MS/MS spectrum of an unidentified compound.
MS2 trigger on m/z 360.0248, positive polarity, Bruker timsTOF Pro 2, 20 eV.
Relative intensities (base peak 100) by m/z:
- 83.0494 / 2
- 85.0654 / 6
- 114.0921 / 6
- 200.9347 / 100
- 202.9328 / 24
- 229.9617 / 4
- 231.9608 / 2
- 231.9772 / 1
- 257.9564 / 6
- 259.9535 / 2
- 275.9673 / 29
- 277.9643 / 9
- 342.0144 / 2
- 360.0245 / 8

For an [M+H]+ ion, the uncharged species has mass 360.0248 - 1.0073 = 359.0175 Da.
The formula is C14H15BrFNO4 (+1.9 ppm, RDBE 7).
How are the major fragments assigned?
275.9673 C9H8BrFNO3+, loss of C5H8O
257.9564 C9H6BrFNO2+, loss of C5H10O2
229.9617 C8H6BrFNO+, loss of C6H10O3
200.9347 C7H3BrFO+, loss of C7H13NO3
114.0921 C6H12NO+, loss of C8H4BrFO3
85.0654 C5H9O+, loss of C9H7BrFNO3
Likely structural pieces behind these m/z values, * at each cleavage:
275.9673 *N(CC(=O)O)C(=O)c1cc(F)ccc1Br
257.9564 *C(=O)CN(*)C(=O)c1cc(F)ccc1Br
229.9617 *CN(*)C(=O)c1cc(F)ccc1Br
200.9347 *C(=O)c1cc(F)ccc1Br
The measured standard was 2-[1-(2-bromo-5-fluorophenyl)-N-(oxan-4-yl)formamido]acetic acid (C14H15BrFNO4), SMILES O=C(O)CN(C(=O)c1cc(F)ccc1Br)C1CCOCC1.
